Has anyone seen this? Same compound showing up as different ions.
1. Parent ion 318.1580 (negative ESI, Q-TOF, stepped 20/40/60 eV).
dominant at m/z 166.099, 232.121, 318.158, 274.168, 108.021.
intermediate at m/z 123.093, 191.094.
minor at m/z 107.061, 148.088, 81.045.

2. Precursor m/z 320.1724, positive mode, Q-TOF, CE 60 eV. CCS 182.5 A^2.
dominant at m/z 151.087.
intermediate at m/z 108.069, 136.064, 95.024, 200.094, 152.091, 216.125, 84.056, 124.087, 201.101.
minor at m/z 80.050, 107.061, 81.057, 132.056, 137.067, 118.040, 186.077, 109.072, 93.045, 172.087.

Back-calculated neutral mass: 319.1653 from 318.1580 as [M-H]-, 319.1651 from 320.1724 as [M+H]+.
Question: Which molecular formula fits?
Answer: C15H21N5O3
Question: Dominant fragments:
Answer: from the [M-H]- precursor, 274.168 C14H20N5O-; 232.121 C11H14N5O-; 166.099 C8H12N3O-; 123.093 C7H11N2-; 108.021 C4H2N3O-
Question: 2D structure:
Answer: CC(C)(C)c1cc(C(=O)Nc2ccn(C(C)(C)C(=O)O)n2)[nH]n1
Question: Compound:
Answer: 2-[3-(3-tert-butyl-1H-pyrazole-5-amido)-1H-pyrazol-1-yl]-2-methylpropanoic acid
